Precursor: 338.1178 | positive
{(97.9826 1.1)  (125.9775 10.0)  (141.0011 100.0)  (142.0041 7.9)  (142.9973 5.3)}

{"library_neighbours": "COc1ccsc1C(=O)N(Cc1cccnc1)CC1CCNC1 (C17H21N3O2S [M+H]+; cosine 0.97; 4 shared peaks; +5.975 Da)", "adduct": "[M+H]+", "candidate_formulas": "C14H17FN5O2P (+0.4 ppm), C15H19N3O4S (+2.7 ppm), C12H17F2N3O6 (+5.9 ppm), C10H17F2N7O2S (-8.1 ppm); 69 CHNOPSFCl formulas within 10 ppm", "formula": "C15H19N3O4S", "name": "4-(3-methoxythiophene-2-carbonyl)-3-[5-(propan-2-yl)-1,3,4-oxadiazol-2-yl]morpholine", "smiles": "COc1ccsc1C(=O)N1CCOCC1c1nnc(C(C)C)o1", "instrument": "Bruker timsTOF Pro 2", "collision_energy": "40 eV", "ccs": "176.9"}
